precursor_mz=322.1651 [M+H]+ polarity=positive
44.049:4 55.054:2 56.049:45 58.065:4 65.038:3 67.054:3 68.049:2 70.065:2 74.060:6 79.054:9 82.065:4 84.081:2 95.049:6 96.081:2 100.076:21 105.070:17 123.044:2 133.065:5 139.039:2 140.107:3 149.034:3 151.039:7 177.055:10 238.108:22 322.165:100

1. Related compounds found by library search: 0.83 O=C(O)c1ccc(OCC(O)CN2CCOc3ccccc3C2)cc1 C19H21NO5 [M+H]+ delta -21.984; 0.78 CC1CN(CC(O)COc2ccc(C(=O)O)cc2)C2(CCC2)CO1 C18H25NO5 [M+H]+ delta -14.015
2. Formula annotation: C17H23NO5
3. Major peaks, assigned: 238.108 C12H16NO4+; 100.076 C5H10NO+; 56.049 C3H6N+
4. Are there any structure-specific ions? 100.076 = methylene-morpholinium
5. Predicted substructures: carboxylic acid; alcohol; tertiary amine; benzene ring; morpholine
6. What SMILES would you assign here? O=C(O)c1ccc(OCC(O)CN2CCOCC23CCC3)cc1
7. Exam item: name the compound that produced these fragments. 4-(2-hydroxy-3-{8-oxa-5-azaspiro[3.5]nonan-5-yl}propoxy)benzoic acid
8. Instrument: Orbitrap ID-X
9. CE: merged NCE 20/45/60
